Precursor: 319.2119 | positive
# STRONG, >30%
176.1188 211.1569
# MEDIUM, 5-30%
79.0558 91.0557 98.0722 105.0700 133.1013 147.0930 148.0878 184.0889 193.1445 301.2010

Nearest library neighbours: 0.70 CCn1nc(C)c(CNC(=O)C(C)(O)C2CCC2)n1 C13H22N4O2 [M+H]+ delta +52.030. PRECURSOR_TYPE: [M+H]+. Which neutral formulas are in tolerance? C16H30O6 (+1.2 ppm), C17H26N4O2 (-3.0 ppm), C17H31FO2S (+5.5 ppm), C15H31N2O3P (-8.2 ppm), C12H26N6O4 (+9.6 ppm); 15 CHNOPSFCl formulas within 10 ppm. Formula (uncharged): C17H26N4O2. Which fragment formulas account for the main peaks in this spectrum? 211.1569 C10H19N4O+; 193.1445 C10H17N4+; 176.1188 C10H14N3+; 148.0878 C8H10N3+; 98.0722 C4H8N3+. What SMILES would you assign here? c1(C2CC(O)C(CNC(=O)C(C)=C3CCC3)C2)nnc(CC)[nH]1. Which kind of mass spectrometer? Bruker timsTOF Pro 2. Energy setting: stepped 20/40/60 eV. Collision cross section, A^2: 266.8.
